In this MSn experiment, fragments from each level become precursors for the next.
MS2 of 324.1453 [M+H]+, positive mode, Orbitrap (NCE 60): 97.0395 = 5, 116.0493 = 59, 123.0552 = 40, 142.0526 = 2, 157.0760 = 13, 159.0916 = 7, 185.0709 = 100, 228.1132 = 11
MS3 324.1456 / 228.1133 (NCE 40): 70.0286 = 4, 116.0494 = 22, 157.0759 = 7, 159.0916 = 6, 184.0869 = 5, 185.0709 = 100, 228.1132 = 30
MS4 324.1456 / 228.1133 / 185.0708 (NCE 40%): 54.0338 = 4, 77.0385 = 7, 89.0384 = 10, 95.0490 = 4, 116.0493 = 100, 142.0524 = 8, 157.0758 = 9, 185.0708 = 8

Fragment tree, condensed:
C17H18N5O2+, minus C4H4N2O gives C13H14N3O+, minus C2H5N gives C11H9N2O+
Formula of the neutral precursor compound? C17H17N5O2
Connectivity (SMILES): Cn1nc(-c2ccccc2)cc1C(=O)NCCn1ncccc1=O
